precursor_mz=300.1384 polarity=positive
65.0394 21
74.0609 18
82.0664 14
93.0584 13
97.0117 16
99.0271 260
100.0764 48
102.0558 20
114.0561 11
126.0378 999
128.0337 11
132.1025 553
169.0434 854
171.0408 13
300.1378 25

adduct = [M+H]+
candidate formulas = C11H15F2N7O (+1.7 ppm), C13H21N3O3S (+2.5 ppm), C13H21F4NS (-6.6 ppm); 30 CHNOPSFCl formulas within 10 ppm
formula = C13H21N3O3S
smiles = CCc1cnc(CNC(=O)N2CCOC(COC)C2)s1
instrument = Bruker timsTOF Pro 2
collision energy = stepped 20/40/60 eV
ccs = 172.1
